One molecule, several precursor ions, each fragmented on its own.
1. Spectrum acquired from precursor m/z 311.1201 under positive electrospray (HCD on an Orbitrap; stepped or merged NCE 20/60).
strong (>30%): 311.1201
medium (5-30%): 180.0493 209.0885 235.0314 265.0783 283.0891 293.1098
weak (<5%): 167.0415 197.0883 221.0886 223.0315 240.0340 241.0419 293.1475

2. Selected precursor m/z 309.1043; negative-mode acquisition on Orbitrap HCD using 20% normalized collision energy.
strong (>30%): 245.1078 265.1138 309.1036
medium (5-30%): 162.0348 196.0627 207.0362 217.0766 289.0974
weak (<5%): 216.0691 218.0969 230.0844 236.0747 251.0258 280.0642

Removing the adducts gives 310.1128 from 311.1201 as [M+H]+, 310.1116 from 309.1043 as [M-H]-.
Question: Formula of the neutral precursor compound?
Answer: C15H16F2N2O3
Question: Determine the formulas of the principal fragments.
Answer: from the [M-H]- precursor, 289.0974 C15H14FN2O3-; 280.0642 C13H10F2N2O3-; 265.1138 C14H15F2N2O-; 245.1078 C14H14FN2O-
Question: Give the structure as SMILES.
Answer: Fc1c(NCCC)c(F)cc2c(=O)c(C(=O)O)cn(CC)c12
